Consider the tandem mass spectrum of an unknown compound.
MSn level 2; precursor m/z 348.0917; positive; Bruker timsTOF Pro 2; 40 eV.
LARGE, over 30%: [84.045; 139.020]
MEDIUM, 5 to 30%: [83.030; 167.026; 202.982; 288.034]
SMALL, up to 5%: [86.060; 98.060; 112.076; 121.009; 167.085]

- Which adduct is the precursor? [M+H]+
- Which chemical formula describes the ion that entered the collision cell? C14H19FNO6S+
- Based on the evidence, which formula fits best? C14H18FNO6S
- how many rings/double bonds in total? 6
- Top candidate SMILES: COCCC1COCCN1S(=O)(=O)c1ccc(C(=O)O)c(F)c1
